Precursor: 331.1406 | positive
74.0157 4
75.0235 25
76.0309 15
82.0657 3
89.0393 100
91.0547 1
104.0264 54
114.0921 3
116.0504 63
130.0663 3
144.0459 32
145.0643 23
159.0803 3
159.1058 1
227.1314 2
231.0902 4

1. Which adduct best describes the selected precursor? [M+H]+
2. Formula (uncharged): C16H18N4O4
3. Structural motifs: carboxylic acid, amide, methoxy, benzene ring, pyrrolidine
4. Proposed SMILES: COCC1(C(=O)O)CCCN1C(=O)c1ccc(-n2ccnn2)cc1
5. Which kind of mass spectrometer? Bruker timsTOF Pro 2
6. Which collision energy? 60 eV
7. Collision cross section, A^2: 178.1
